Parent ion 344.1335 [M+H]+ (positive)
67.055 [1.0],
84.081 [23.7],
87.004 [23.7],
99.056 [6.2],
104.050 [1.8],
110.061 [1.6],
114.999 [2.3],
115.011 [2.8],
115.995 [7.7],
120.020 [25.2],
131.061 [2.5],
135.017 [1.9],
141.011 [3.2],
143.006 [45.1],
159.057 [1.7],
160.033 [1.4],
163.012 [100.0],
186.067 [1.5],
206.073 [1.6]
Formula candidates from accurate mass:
C14H16F3N5O2 (+1.8 ppm), C15H25Cl2F2NO (-5.5 ppm), C16H23ClFN3S (-6.7 ppm), C14H28Cl2NO2P (+8.0 ppm), C9H14F5N9 (-8.8 ppm); 59 CHNOPSFCl formulas within 10 ppm
Proposed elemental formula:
C14H16F3N5O2
Peak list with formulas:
163.012 C5H2F3N2O+; 120.020 C5H2N3O+; 84.081 C5H10N+
Inferred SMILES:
Cn1cc(OC2CCCC2NC(=O)c2[nH]ncc2C(F)(F)F)cn1
So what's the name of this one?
N-[(1S,2R)-2-[(1-methyl-1H-pyrazol-4-yl)oxy]cyclopentyl]-4-(trifluoromethyl)-1H-pyrazole-5-carboxamide
Instrument:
Bruker timsTOF Pro 2
Collision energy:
60 eV
Collision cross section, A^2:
171.8
